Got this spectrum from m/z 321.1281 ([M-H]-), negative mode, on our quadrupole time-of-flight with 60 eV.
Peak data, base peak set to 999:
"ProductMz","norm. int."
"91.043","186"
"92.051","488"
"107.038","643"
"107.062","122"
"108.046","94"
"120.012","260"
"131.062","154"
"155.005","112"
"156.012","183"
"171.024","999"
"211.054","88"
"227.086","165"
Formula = C16H22N2O3S
Groups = amide, sulfonamide, benzene ring
Smiles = CC(C)(C)NS(=O)(=O)c1ccccc1NC(=O)C1CC=CC1
Name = N-[2-(tert-butylsulfamoyl)phenyl]cyclopent-3-ene-1-carboxamide
